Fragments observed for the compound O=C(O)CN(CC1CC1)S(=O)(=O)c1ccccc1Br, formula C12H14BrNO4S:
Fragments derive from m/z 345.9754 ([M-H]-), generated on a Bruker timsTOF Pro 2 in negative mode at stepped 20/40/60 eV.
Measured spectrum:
- TALL (above 30% of base peak): 78.919, 218.912
- MEDIUM (5-30%): 345.974, 142.880
- SHORT (below 5%): 287.970
